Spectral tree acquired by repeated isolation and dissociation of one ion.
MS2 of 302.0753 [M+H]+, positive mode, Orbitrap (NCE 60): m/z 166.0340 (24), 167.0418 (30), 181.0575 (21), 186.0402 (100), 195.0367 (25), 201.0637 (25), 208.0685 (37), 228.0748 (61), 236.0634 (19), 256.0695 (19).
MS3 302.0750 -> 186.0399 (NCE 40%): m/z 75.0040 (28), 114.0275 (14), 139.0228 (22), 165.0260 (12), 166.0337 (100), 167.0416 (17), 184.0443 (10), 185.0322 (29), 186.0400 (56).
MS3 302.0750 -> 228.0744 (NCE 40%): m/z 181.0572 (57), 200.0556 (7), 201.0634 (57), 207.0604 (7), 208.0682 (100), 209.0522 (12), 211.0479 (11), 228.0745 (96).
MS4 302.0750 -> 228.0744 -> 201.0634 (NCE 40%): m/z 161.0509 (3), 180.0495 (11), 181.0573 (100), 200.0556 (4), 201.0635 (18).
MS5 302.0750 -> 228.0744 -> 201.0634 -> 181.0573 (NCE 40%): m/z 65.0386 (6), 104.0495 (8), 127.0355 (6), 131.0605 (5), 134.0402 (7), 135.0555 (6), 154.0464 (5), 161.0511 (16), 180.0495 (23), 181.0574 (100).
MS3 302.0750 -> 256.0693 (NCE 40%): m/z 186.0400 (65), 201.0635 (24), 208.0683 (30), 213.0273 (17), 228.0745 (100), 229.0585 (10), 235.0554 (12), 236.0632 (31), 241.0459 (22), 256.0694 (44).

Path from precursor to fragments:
C12H11F3N3O3+ -(C4H6NO3)-> C8H5F3N2+
C12H11F3N3O3+ -(C2H2O3)-> C10H9F3N3+ -(CHN)-> C9H8F3N2+ -(FH)-> C9H7F2N2+
C12H11F3N3O3+ -(CH2O2)-> C11H9F3N3O+
formula	C12H10F3N3O3
smiles	FC(F)(F)c1cn2ccc(C(=O)NC(C)C(=O)O)cc2n1
